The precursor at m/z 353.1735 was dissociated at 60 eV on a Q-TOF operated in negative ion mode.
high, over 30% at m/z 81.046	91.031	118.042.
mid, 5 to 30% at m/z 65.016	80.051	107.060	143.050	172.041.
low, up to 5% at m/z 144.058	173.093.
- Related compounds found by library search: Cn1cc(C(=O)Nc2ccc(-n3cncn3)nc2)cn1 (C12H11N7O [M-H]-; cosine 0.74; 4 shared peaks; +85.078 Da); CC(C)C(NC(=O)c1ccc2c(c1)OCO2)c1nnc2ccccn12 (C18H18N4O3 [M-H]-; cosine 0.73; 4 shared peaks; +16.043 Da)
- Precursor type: [M-H]-
- What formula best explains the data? C18H22N6O2
- Precursor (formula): C18H21N6O2-
- What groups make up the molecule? amide, pyridine, pyrazole
- What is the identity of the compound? 5-methyl-1-(oxan-4-yl)-N-(1-{[1,2,4]triazolo[4,3-a]pyridin-3-yl}ethyl)-1H-pyrazole-4-carboxamide
- Predicted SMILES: Cc1c(C(=O)NC(C)c2nnc3ccccn23)cnn1C1CCOCC1
